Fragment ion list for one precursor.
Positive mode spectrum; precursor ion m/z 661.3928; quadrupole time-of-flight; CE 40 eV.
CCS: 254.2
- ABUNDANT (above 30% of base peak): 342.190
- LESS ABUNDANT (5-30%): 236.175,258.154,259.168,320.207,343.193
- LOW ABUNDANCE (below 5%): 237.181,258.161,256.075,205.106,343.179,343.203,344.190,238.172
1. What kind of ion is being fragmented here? [2M+Na]+
2. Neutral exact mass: 319.2008
3. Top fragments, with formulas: 342.190 C16H25N5NaO2+, 236.175 C13H22N3O+
4. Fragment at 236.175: C13H22N3O+
5. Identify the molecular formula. C16H25N5O2
6. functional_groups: secondary amine
7. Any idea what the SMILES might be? C1CCCCC1(NCc1noc(C(C)(C)C)n1)c1noc(C)n1
